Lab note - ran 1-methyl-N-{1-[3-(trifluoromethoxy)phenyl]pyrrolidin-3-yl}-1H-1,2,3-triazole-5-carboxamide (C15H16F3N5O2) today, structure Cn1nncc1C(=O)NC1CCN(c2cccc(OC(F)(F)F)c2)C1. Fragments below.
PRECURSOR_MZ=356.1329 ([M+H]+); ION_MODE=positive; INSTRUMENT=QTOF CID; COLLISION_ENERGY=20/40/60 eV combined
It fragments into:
82.0295|15, 84.0564|5, 95.0298|16, 116.0509|5, 161.0214|14, 188.0327|35, 189.0289|10, 190.0472|13, 228.0637|22, 230.0793|100, 247.1058|5, 273.0853|19, 356.1337|76
